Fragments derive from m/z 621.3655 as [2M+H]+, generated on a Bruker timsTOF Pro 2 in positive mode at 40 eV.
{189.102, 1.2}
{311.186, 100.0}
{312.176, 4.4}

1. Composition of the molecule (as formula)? C18H22N4O
2. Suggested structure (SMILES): COc1ccc(C#N)cc1CN(C)CC1CCc2nccn2C1
